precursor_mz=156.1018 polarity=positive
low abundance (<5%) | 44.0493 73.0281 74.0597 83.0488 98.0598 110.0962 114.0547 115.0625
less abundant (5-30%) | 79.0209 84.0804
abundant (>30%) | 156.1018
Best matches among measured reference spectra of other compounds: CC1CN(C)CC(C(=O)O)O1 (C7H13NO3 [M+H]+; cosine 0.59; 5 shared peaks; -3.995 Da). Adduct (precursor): [M+H]+. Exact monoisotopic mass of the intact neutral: 155.0946. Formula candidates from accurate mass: C8H13NO2 (-0.7 ppm). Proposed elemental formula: C8H13NO2. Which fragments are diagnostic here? 84.0804 = tetrahydropyridinium (piperidine type). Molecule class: Oxazinanes / Morpholines. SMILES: CN1C2CC(O)CC1C1OC12. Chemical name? Scopine. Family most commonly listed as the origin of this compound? Solanaceae. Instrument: Orbitrap ID-X. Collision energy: 20% (normalized).
